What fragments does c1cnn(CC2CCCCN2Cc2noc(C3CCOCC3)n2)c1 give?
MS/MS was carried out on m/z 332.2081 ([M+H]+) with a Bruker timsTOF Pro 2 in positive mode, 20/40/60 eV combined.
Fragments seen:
High, >30% at m/z 110.0969 [C7H12N+], 178.1347 [C10H16N3+], 332.2089 [C17H26N5O2+].
Mid, 5-30% at m/z 82.0652 [C5H8N+], 152.1190 [C8H14N3+], 210.1245 [C10H16N3O2+], 264.1712 [C14H22N3O2+].
Low, <5% at m/z 85.0649 [C5H9O+].
CCS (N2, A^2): 181.4
